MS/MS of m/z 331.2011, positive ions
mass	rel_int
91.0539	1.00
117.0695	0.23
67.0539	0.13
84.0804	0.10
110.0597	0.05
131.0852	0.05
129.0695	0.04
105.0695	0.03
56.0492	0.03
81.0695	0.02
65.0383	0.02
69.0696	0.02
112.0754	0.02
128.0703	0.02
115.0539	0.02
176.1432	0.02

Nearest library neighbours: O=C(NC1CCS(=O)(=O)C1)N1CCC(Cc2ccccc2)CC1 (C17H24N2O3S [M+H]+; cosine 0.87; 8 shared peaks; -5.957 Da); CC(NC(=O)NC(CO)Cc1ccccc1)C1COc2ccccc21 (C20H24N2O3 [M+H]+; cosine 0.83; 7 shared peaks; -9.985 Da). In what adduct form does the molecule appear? [M+H]+. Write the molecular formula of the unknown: C19H26N2O3. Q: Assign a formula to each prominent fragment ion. 117.0695 C9H9+, 91.0539 C7H7+, 67.0539 C5H7+. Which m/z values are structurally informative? 91.0539 = benzyl/tropylium; 84.0804 = tetrahydropyridinium (piperidine type). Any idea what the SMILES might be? O=C(O)C1CCN(C(=O)N2CCC(Cc3ccccc3)CC2)CC1. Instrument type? Orbitrap ID-X. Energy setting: NCE 60.
